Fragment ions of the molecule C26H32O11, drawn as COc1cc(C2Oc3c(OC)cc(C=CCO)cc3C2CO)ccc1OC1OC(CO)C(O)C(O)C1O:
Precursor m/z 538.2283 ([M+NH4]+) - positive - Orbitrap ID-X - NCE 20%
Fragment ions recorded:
+++ (>30%)	137.060,172.133,311.128
++ (5-30%)	161.060,175.076,193.086,205.086,323.128,329.138,341.138
+ (<5%)	112.112,279.102,291.103,359.148
